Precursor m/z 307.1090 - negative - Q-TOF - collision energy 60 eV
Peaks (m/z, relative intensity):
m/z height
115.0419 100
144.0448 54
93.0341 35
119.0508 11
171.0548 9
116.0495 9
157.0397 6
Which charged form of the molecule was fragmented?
[M-H]-
Neutral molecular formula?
C18H16N2O3
Functional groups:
amide, phenol, benzene ring
Structure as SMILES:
O=C(NCCc1ccc(O)cc1)c1ccc(-c2cnco2)cc1
